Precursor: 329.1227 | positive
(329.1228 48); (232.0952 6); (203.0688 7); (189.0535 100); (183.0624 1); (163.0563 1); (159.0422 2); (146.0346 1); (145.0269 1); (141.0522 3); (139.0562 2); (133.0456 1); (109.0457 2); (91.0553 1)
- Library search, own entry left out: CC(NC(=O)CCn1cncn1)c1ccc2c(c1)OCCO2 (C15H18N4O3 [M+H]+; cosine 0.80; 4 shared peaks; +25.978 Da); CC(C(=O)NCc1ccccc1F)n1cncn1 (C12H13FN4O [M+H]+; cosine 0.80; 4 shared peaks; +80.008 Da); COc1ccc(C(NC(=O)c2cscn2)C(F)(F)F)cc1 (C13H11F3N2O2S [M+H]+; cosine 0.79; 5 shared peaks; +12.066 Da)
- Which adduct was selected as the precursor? [M+H]+
- Monoisotopic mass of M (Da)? 328.1147
- Molecular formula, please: C14H15F3N4O2
- Which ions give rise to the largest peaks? 232.0952 C11H13F3NO+; 189.0535 C9H8F3O+
- Output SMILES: COc1ccc(CNC(=O)C(C)n2cncn2)c(C(F)(F)F)c1
- Instrument: Bruker timsTOF Pro 2
- CE: 20/40/60 eV combined
- Collision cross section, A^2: 176.9
